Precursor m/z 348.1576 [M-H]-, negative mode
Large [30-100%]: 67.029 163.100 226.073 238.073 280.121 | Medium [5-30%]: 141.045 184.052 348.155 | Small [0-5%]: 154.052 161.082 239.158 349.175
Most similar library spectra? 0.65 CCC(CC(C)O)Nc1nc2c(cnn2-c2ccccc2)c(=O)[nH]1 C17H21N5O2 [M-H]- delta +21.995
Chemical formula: C18H19N7O
Which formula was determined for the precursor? C18H18N7O-
Unsaturation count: 13
Candidate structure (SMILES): c1cncn1CC(C)CNc1nc2c(cnn2-c2ccccc2)c(=O)[nH]1
MS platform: Bruker timsTOF Pro 2
Collision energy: 40 eV
Collision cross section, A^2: 195.8
